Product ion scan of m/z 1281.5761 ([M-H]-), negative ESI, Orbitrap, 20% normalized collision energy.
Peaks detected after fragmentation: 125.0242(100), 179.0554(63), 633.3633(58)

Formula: C59H94O30
Fragments: 633.3633 C35H53O10-, 179.0554 C6H11O6-, 125.0242 C6H5O3-
Class: Lipids and lipid-like molecules > Prenol lipids > Terpene glycosides
Np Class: Terpenoids; Triterpenoids
Smiles: CC1(C)CCC2(C(=O)OC3OC(COC4OC(COC5OC(CO)C(O)C(O)C5O)C(O)C(O)C4O)C(O)C(OC4OC(CO)C(O)C(O)C4O)C3O)C(O)CC3(C)C(=CCC4C5(C)CCC(OC6OCC(O)C(O)C6O)C(C)(C(=O)O)C5CCC43C)C2C1
